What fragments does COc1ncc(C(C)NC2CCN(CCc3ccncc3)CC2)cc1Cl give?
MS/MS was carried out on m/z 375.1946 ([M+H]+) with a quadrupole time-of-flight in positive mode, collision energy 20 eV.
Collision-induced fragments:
m/z 113.108 (287)
m/z 170.038 (999)
m/z 189.139 (23)
m/z 206.166 (70)
m/z 282.137 (357)
m/z 375.195 (191)
CCS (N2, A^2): 186.1
